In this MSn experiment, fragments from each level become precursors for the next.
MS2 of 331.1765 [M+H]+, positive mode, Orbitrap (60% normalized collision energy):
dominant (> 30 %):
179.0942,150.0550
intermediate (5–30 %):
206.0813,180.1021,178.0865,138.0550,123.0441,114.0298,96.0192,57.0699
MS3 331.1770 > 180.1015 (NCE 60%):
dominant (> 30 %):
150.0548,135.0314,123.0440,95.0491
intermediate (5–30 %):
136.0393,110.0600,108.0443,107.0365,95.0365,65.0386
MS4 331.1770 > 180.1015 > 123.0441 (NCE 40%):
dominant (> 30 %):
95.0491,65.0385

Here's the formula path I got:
C17H23N4O3+ -(C7H9N3O)-> C10H14NO2+ -(C3H7N)-> C7H7O2+
Formula: C17H22N4O3
Smiles: c1(OC)ccc2c(c1)N(C(=O)c1ncn(C(C)(C)C)n1)CC(C)O2
Name: 4-(1-tert-butyl-1H-1,2,4-triazole-3-carbonyl)-6-methoxy-2-methyl-3,4-dihydro-2H-1,4-benzoxazine
